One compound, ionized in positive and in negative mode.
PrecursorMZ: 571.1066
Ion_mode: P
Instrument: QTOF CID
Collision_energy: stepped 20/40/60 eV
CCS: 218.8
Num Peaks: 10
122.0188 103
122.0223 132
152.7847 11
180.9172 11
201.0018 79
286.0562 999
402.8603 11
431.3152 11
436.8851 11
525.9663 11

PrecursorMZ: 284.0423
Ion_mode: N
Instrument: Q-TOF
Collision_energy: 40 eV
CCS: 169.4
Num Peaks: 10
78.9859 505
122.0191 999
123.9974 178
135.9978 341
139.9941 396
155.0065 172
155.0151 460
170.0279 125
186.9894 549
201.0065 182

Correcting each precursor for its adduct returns 285.0497 from 571.1066 as [2M+H]+; 285.0496 from 284.0423 as [M-H]-.
FORMULA: C12H15NO3S2
FRAGMENTS: from the [2M+H]+ precursor, 286.0562 C12H16NO3S2+, 122.0188 C7H6S+
SMILES: C=CCNC(=O)CSc1ccc(S(C)(=O)=O)cc1
